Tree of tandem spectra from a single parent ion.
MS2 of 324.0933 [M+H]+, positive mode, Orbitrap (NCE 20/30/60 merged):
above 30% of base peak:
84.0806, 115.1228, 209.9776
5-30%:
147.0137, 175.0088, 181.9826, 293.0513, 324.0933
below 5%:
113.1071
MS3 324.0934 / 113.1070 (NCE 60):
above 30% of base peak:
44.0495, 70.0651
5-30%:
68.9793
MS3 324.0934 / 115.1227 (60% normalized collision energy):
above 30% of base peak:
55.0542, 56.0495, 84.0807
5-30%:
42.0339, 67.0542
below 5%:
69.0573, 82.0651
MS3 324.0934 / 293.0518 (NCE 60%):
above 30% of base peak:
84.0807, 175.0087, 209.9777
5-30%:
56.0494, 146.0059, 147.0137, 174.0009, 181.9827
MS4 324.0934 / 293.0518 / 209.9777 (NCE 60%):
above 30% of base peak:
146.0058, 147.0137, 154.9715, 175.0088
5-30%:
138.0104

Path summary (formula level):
C15H19ClN3OS+, minus C9H6ClNOS gives C6H13N2+
C15H19ClN3OS+, minus C9H4ClNOS gives C6H15N2+
C15H19ClN3OS+, minus CH5N gives C14H14ClN2OS+, minus C5H9N gives C9H5ClNOS+
formula	C15H18ClN3OS
smiles	CNC1CCCN(C(=O)c2c[nH]cc2-c2ccc(Cl)s2)C1
